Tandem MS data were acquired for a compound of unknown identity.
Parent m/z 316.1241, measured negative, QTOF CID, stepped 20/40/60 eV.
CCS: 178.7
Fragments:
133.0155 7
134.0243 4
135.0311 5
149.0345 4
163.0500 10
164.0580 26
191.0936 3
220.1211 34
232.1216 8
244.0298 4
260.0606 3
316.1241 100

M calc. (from [M-H]-): 316.1241 + 1.0073 = 317.1314 Da
Mass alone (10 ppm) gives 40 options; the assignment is C15H19N5OS, error +1.1 ppm, RDBE 9.
Peak-by-peak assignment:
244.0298 C10H6N5OS-, loss of C5H12
232.1216 C11H14N5O-, loss of C4H4S
220.1211 C10H14N5O-, loss of C5H4S
164.0580 C6H6N5O-, loss of C9H12S
163.0500 C6H5N5O-, loss of C9H13S
135.0311 C5H3N4O-, loss of C10H15NS
133.0155 C5HN4O-, loss of C10H17NS
Output: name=1-tert-butyl-6-{methyl[(thiophen-2-yl)methyl]amino}-1H,4H,5H-pyrazolo[3,4-d]pyrimidin-4-one; formula=C15H19N5OS; smiles=c1(N(C)Cc2cccs2)nc2c(cnn2C(C)(C)C)c(=O)[nH]1
